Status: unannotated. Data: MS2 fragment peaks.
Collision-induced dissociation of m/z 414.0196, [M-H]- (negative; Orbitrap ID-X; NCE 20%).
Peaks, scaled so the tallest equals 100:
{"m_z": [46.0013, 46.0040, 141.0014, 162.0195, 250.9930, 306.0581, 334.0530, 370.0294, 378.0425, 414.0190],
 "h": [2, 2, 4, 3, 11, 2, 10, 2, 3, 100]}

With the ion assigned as [M-H]-, the free molecule has mass 414.0196 + 1.0073 = 415.0269.
Formula: C20H14ClNO5S, -3.0 ppm, RDBE 14 (one of 125 candidates at 5 ppm).
Candidate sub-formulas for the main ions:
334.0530 C19H12NO3S-, loss of CHClO2
250.9930 C12H8ClO2S-, loss of C8H5NO3
141.0014 C6H5O2S-, loss of C14H8ClNO3
Substructures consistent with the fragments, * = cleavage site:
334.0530 *c1ccccc1NC(=O)c1cc(S(=O)(=O)c2ccccc2)ccc1*
250.9930 *c1cc(S(=O)(=O)c2ccccc2)ccc1Cl
141.0014 *S(=O)(=O)c1ccccc1
Candidate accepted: O=C(Nc1ccccc1C(=O)O)c1cc(S(=O)(=O)c2ccccc2)ccc1Cl, C20H14ClNO5S.
Compound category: Benzenoids > Benzene and substituted derivatives > Anilides
